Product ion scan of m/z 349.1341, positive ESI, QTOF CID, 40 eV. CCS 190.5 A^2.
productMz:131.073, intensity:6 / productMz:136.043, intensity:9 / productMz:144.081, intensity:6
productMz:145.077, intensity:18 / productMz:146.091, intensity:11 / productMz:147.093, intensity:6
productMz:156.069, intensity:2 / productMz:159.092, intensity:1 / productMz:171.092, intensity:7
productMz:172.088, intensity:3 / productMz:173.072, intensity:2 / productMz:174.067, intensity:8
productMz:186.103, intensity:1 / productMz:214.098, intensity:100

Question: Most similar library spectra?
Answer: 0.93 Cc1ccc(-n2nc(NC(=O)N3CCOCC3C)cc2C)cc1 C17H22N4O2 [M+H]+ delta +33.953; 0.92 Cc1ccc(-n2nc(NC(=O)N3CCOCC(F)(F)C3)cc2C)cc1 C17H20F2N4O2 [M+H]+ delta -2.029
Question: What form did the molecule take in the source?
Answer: [M+H]+
Question: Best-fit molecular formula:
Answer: C16H20N4O3S
Question: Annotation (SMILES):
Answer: Cc1ccc(-n2nc(NC(=O)N3CCS(=O)(=O)CC3)cc2C)cc1
